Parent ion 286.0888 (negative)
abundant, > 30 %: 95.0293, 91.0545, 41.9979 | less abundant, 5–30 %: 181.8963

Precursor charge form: [M-H]-. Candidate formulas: C16H14FNO3 (+1.1 ppm), C11H17F4NOS (-2.2 ppm), C10H20Cl2FN3O (-2.3 ppm), C12H13N7S (+2.7 ppm); 18 CHNOPSFCl formulas within 5 ppm. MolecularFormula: C16H14FNO3. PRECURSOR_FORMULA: C16H13FNO3-. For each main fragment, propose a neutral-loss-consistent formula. 41.9979 CNO-. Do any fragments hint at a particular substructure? 41.9979 = cyanate. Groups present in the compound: carboxylic acid, amide, benzene ring, aryl fluoride. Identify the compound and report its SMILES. O=C(NC(Cc1ccccc1)C(=O)O)c1ccc(F)cc1. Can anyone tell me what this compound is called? 2-[(4-fluorophenyl)formamido]-3-phenylpropanoic acid. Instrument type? Orbitrap ID-X. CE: 60% (normalized).
